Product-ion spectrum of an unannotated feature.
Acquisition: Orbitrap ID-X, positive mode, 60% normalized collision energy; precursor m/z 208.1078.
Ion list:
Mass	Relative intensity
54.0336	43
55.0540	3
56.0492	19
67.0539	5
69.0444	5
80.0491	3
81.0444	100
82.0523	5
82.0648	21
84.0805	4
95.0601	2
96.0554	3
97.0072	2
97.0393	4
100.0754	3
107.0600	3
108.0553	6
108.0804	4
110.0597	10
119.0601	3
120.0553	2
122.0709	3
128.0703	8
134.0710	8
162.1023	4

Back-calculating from [M+H]+, 208.1078 - 1.0073 yields a neutral mass of 207.1005 Da.
Within 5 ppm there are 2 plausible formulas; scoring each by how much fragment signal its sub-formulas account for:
C10H13N3O2 -1.2 ppm, 99%
C5H14ClN7 +2.9 ppm, 38%
Under C10H13N3O2, m/z 110.0597 reads as C6H8NO+; under C5H14ClN7 it has no valid formula.
Fragment-based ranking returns C10H13N3O2; error = -1.2 ppm, RDBE = 6.
Explaining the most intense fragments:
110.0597 C6H8NO+, loss of C4H6N2O
82.0648 C5H8N+, loss of C5H6N2O2
81.0444 C4H5N2+, loss of C6H9NO2
56.0492 C3H6N+, loss of C7H8N2O2
54.0336 C3H4N+, loss of C7H10N2O2
Fragment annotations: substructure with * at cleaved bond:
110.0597 *C(=O)C1CCCN(*)C1
82.0648 *C1CCCN(*)C1
81.0444 *c1cnccn1
Result: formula C10H13N3O2, SMILES O=C(O)C1CCCN(c2cnccn2)C1
